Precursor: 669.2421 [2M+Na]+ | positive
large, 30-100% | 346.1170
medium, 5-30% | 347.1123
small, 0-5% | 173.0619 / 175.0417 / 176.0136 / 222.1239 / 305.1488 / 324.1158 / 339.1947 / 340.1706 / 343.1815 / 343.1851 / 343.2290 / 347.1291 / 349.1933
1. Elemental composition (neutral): C18H17N3O3
2. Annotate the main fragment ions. 346.1170 C18H17N3NaO3+
3. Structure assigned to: N-(4-ethoxyphenyl)-2-(4-oxo-3,4-dihydrophthalazin-1-yl)acetamide
4. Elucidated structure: CCOc1ccc(NC(=O)Cc2n[nH]c(=O)c3ccccc23)cc1
5. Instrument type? Bruker timsTOF Pro 2
6. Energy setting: stepped 20/40/60 eV
7. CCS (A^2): 255.1
